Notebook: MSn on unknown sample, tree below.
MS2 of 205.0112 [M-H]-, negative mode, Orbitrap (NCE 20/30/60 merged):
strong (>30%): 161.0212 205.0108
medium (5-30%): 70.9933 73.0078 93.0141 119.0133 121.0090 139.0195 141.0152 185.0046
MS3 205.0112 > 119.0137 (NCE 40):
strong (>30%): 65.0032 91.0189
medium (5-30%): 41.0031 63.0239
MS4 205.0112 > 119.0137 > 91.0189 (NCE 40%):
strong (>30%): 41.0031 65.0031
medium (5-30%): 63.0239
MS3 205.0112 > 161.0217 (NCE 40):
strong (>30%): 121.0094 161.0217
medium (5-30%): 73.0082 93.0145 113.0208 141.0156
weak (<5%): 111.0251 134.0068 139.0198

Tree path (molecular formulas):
C8H4F3O3- -(CHF3O)-> C7H3O2- -(CO)-> C6H3O-
C8H4F3O3- -(CO2)-> C7H4F3O-
Formula	C8H5F3O3
Smiles	O=C(O)c1ccc(C(F)(F)F)c(O)c1
